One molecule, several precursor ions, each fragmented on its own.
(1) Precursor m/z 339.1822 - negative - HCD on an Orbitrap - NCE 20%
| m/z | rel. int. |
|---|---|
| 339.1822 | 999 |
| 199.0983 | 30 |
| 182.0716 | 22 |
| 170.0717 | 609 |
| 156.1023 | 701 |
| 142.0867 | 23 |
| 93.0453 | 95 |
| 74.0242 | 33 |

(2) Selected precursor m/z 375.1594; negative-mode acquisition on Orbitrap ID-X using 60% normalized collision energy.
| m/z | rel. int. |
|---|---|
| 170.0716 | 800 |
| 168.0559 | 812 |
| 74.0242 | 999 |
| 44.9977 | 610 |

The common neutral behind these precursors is 340.1895 from 339.1822 as [M-H]-, 340.1900 from 375.1594 as [M+Cl]-.
- State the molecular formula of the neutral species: C19H24N4O2
- Which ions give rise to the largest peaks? from the [M-H]- precursor, 199.0983 C11H11N4-; 170.0717 C10H8N3-; 156.1023 C8H14NO2-; 93.0453 C5H5N2-; 74.0242 C2H4NO2-
- Candidate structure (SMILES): O=C(COC1CCCCC1)N1CCc2[nH]cnc2C1c1cccnc1
